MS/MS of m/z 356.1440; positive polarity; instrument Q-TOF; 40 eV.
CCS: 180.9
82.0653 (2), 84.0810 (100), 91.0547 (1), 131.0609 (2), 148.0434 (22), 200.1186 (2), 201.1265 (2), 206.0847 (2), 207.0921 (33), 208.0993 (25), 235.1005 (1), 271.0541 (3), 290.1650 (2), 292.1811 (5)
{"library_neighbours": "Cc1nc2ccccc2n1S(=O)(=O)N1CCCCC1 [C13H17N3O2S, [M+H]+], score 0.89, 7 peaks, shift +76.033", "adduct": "[M+H]+", "formula": "C19H21N3O2S", "diagnostic_ions": "84.0810 = tetrahydropyridinium (piperidine type)", "smiles": "O=S(=O)(N1CCCCC1)n1c(Cc2ccccc2)nc2ccccc21"}
